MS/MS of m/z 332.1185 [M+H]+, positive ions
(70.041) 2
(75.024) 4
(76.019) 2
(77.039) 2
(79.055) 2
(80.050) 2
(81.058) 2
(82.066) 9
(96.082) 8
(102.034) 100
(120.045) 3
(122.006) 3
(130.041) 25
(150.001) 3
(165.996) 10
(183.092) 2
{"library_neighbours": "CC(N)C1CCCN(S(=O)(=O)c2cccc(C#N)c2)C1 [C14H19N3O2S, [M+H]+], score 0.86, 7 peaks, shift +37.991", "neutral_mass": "331.1103", "formula": "C15H17N5O2S", "groups": "nitrile, sulfonamide, benzene ring, piperidine", "smiles": "N#Cc1ccccc1S(=O)(=O)N1CCCC(Cn2cncn2)C1", "instrument": "Bruker timsTOF Pro 2", "collision_energy": "60 eV", "ccs": "167.1"}
